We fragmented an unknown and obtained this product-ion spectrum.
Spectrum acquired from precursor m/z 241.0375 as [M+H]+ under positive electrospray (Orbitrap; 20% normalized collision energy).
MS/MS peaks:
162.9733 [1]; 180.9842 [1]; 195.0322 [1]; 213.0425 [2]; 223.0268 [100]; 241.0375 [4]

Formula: C10H9ClN2O3
Name: 2-chloro-5-(2-oxoimidazolidin-1-yl)benzoic acid
Smiles: O=C(O)c1cc(N2CCNC2=O)ccc1Cl
